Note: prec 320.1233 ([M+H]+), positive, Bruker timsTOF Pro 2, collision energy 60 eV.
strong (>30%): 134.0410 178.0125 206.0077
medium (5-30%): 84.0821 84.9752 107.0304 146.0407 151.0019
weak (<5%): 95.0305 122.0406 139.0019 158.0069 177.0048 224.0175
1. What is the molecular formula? C16H18FN3OS
2. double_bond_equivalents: 9
3. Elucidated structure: CNC1CCCN(C(=O)c2csc(-c3ccccc3F)n2)C1
